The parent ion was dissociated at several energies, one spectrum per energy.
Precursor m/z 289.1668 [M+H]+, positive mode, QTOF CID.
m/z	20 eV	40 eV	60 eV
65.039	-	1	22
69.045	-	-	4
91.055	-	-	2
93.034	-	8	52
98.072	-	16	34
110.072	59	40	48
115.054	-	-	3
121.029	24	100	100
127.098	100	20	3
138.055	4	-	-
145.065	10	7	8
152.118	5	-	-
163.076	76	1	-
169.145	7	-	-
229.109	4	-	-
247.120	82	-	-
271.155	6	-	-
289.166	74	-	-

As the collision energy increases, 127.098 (C5H11N4+) gives way to 121.029 (C7H5O2+) as the dominant ion.
Question: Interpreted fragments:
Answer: 247.120 C12H15N4O2+, 163.076 C10H11O2+, 127.098 C5H11N4+, 121.029 C7H5O2+, 110.072 C5H8N3+, 98.072 C4H8N3+, 93.034 C6H5O+, 65.039 C5H5+
Question: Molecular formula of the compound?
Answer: C15H20N4O2
Question: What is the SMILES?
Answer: C(CNC(=O)c1ccccc1OC(C)C)c1nncn1C
